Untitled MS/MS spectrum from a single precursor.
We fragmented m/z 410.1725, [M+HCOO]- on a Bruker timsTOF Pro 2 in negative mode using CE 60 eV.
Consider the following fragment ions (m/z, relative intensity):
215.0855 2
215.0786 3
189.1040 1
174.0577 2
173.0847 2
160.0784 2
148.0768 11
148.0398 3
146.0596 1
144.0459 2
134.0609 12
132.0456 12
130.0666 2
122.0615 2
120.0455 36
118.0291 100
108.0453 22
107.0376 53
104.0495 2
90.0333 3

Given [M+HCOO]-, one obtains M = 410.1725 - 44.9982 = 365.1743 Da.
55 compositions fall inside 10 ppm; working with C21H23N3O3 (+1.0 ppm; RDBE 12).
Consistent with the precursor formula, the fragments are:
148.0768 C9H10NO-, loss of C13H14N2O4
148.0398 C8H6NO2-, loss of C14H18N2O3
134.0609 C8H8NO-, loss of C14H16N2O4
132.0456 C8H6NO-, loss of C14H18N2O4
120.0455 C7H6NO-, loss of C15H18N2O4
118.0291 C7H4NO-, loss of C15H20N2O4
108.0453 C6H6NO-, loss of C16H18N2O4
107.0376 C6H5NO-, loss of C16H19N2O4
90.0333 C6H4N-, loss of C16H20N2O5
Matched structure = N-cyclopropyl-3-{[2-(3,4-dihydro-2H-1,4-benzoxazin-4-yl)acetamido]methyl}benzamide, C21H23N3O3, O=C(CN1CCOc2ccccc21)NCc1cccc(C(=O)NC2CC2)c1
